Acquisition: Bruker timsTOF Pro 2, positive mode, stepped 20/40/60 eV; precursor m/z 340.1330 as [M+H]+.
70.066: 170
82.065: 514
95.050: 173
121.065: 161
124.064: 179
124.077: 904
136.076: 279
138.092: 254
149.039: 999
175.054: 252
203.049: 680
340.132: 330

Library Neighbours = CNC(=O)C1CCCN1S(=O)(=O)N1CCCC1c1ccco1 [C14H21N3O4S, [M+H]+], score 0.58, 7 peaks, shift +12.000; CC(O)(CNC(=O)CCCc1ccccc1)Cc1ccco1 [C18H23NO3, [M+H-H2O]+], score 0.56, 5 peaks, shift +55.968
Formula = C15H21N3O4S
Smiles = Cc1noc(C)c1C(C)NS(=O)(=O)N1CCCC1c1ccco1
Name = N-[1-(3,5-dimethyl-1,2-oxazol-4-yl)ethyl]-2-(furan-2-yl)pyrrolidine-1-sulfonamide
